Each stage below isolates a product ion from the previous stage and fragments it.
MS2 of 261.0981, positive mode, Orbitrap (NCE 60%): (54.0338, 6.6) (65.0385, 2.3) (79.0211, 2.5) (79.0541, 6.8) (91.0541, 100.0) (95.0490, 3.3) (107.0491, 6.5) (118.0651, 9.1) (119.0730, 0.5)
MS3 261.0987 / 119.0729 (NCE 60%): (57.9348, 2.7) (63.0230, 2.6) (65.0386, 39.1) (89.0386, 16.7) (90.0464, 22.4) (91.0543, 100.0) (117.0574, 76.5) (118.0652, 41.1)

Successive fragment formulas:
C12H13N4O3+, minus C4H4N3O3 gives C8H9N+
- Determine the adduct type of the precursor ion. [M+H]+
- Which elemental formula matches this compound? C12H12N4O3
- Class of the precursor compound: Allyl-type 1,3-dipolar organic compounds / Organic nitro compounds
- Output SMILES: O=C(Cn1ccnc1[N+](=O)[O-])NCc1ccccc1
- So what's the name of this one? Benznidazole
